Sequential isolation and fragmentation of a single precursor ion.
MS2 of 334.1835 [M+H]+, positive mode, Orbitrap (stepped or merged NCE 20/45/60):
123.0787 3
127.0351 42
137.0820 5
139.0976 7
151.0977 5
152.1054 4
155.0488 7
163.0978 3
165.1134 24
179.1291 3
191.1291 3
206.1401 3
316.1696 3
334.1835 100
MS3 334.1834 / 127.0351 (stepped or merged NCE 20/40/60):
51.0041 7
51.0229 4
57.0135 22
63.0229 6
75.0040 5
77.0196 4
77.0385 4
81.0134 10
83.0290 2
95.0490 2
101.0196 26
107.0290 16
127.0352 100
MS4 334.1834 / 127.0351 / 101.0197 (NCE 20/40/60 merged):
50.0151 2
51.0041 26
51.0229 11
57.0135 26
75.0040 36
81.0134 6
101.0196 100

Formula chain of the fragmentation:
C17H22F2N5+, minus C10H17N5 gives C7H5F2+, minus C2H2 gives C5H3F2+
FORMULA	C17H21F2N5
SMILES	CCNc1nccc(N2CCN(Cc3ccc(F)cc3F)CC2)n1
